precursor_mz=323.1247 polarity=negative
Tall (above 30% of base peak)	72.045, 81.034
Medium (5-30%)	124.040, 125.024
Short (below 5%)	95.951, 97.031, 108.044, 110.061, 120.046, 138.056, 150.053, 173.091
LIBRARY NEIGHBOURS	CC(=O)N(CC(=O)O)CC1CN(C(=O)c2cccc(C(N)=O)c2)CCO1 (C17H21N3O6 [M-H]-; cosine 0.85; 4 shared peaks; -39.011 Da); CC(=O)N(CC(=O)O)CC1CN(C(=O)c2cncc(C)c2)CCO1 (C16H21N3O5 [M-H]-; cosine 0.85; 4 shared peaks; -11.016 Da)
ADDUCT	[M-H]-
CANDIDATE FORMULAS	C15H20N2O6 (-0.5 ppm), C16H24N2OS2 (-3.2 ppm), C14H23F2O4P (+5.5 ppm), C17H22FO3P (+9.0 ppm); 50 CHNOPSFCl formulas within 10 ppm
FORMULA	C15H20N2O6
FRAGMENTS	124.040 C6H6NO2-, 81.034 C5H5O-, 72.045 C3H6NO-
SMILES	CC(=O)N(CC(=O)O)CC1CN(C(=O)c2ccoc2C)CCO1
INSTRUMENT	Bruker timsTOF Pro 2
COLLISION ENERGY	60 eV
CCS	183.9
